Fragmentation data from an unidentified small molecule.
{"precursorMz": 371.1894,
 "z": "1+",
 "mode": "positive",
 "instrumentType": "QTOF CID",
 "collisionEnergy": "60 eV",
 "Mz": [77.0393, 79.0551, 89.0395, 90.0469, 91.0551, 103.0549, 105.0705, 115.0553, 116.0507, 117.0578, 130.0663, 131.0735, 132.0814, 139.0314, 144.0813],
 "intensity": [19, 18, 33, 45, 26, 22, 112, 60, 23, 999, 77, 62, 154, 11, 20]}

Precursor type [M+H]+; M(neutral) = 371.1894 - 1.0073 = 370.1821 Da.
formula_candidates=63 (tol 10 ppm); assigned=C22H27ClN2O; error=+2.5 ppm; rdbe=10
Can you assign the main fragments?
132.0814 C9H10N+, loss of C13H18ClNO
131.0735 C9H9N+, loss of C13H19ClNO
130.0663 C9H8N+, loss of C13H20ClNO
117.0578 C8H7N+, loss of C14H21ClNO
105.0705 C8H9+, loss of C14H19ClN2O
Hence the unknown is OC1CCN(Cc2cccc(NC3CC(c4ccccc4Cl)C3)c2)CC1, corresponding to C22H27ClN2O.
